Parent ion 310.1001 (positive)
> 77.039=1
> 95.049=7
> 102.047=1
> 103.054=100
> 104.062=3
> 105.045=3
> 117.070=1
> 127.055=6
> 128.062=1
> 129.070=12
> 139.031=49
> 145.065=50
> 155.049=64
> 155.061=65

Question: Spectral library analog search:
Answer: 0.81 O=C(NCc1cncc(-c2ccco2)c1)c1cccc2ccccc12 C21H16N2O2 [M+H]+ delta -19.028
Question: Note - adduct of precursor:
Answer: [M+H]+
Question: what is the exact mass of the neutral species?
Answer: 309.0920
Question: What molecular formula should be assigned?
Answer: C19H16ClNO
Question: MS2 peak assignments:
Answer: 155.049 C11H7O+; 139.031 C8H8Cl+; 103.054 C8H7+
Question: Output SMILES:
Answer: O=C(NCCc1cccc(Cl)c1)c1cccc2ccccc12
Question: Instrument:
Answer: Orbitrap ID-X
Question: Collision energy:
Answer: 60% (normalized)
